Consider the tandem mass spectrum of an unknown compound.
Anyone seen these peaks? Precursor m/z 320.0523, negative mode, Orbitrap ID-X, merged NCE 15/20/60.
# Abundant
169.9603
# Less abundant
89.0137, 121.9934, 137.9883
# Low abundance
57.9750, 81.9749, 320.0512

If [M-H]- is correct, the neutral compound is 320.0523 + 1.0073 = 321.0596 Da.
With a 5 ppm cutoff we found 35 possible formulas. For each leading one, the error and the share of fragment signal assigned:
C9H16ClN7S2 -0.4 ppm, 100%
C12H17FNO4PS -1.3 ppm, 88%
C10H11F3N5O2P -2.1 ppm, 92%
C14H15N3O2S2 -3.1 ppm, 100%
Candidates C14H15N3O2S2 and C9H16ClN7S2 explain the spectrum equally; C14H15N3O2S2 is correct (-3.1 ppm, RDBE 9).
My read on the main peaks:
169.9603 C5H2N2OS2-, loss of C9H12NO
121.9934 C5H2N2S-, loss of C9H12NO2S
Proposed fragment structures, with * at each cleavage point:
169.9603 *[S+]([O-])c1nc2sccc2[nH]1
121.9934 *c1nc2sccc2[nH]1
What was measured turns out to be COc1c(C)cnc(C[S+]([O-])c2nc3sccc3[nH]2)c1C, i.e. C14H15N3O2S2.
Closely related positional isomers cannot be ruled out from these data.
